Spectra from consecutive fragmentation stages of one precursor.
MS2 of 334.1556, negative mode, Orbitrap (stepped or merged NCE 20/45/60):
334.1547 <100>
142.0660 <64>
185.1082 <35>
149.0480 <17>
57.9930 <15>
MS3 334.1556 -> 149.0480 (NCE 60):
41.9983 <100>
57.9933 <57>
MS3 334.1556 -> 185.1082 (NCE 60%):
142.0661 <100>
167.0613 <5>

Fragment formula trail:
C20H20N3O2- -(C12H13N2)-> C8H7NO2-
C20H20N3O2- -(C8H7NO2)-> C12H13N2-
Which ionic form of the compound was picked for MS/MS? [M-H]-. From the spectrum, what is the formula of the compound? C20H21N3O2. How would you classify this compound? N-alkylindoles. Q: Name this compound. Tubastatin A. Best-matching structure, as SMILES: CN1CCc2c(c3ccccc3n2Cc2ccc(C(=O)NO)cc2)C1.
